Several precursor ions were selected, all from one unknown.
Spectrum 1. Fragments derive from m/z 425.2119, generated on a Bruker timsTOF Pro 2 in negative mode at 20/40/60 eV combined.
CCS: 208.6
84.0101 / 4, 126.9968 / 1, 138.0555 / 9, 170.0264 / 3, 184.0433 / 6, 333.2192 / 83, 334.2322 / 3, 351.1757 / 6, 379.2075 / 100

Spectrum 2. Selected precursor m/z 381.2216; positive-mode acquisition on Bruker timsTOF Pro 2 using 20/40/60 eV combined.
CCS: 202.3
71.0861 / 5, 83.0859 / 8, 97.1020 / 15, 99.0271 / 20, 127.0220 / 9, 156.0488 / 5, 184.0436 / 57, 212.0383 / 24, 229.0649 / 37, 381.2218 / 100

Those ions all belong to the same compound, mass 380.2137 from 425.2119 as [M+HCOO]-, 380.2143 from 381.2216 as [M+H]+.
Formula: C20H32N2O3S
Fragments: from the [M+HCOO]- precursor, 379.2075 C20H31N2O3S-; 351.1757 C18H27N2O3S-; 333.2192 C19H29N2O3-; 184.0433 C8H10NO2S-; 138.0555 C7H8NO2-
Smiles: CCC(C)(C)C1CCC(NC(=O)CN2C(=O)CC3(CCSC3)C2=O)CC1
